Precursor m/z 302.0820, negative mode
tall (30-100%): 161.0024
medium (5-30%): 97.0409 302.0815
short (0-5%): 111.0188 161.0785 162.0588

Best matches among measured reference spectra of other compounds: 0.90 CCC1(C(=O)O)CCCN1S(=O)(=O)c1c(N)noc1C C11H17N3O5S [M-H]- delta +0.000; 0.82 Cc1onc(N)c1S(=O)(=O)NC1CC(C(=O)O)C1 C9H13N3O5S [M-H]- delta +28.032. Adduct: [M-H]-. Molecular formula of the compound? C11H17N3O5S. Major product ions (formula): 161.0024 C4H5N2O3S-, 97.0409 C4H5N2O-. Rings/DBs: 5. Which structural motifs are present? carboxylic acid, sulfonamide, pyrrolidine. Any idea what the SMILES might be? Cc1onc(N)c1S(=O)(=O)N1C(C(=O)O)CCC1(C)C. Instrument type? Bruker timsTOF Pro 2. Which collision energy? 20 eV. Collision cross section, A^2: 161.7.
